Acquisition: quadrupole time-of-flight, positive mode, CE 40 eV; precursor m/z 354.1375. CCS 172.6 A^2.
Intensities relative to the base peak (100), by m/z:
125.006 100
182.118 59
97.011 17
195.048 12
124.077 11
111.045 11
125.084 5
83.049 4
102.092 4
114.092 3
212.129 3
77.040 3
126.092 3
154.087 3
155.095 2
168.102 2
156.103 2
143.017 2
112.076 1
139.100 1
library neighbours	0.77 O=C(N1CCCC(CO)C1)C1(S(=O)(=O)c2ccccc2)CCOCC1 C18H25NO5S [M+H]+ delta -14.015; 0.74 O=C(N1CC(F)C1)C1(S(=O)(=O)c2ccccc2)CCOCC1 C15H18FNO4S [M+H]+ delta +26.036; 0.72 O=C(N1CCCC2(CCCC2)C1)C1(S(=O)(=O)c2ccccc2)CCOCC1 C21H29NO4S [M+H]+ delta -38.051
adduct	[M+H]+
candidate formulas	C17H23NO5S (+1.5 ppm), C19H20N3O2P (+2.6 ppm), C11H21F2N7S2 (+9.7 ppm); 67 CHNOPSFCl formulas within 10 ppm
formula	C17H23NO5S
groups	amide; sulfone; benzene ring; morpholine
smiles	CC1COCCN1C(=O)C1(S(=O)(=O)c2ccccc2)CCOCC1
